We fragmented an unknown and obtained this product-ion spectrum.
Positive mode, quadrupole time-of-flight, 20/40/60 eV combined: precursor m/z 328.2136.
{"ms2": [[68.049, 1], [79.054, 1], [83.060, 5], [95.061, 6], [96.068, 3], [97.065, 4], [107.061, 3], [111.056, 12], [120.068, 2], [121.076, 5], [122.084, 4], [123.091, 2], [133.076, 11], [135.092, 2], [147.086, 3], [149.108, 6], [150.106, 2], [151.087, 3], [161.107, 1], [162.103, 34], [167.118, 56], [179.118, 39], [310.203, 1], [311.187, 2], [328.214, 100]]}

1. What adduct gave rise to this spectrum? [M+H]+
2. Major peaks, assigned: 179.118 C10H15N2O+, 167.118 C9H15N2O+, 162.103 C9H12N3+
3. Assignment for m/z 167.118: C9H15N2O+
4. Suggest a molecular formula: C18H25N5O
5. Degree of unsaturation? 9
6. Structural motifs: aniline nitrogen, imidazole, pyrimidine
7. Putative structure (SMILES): Cc1cc(NCC2CCCOC2c2nccn2C)nc(C2CC2)n1
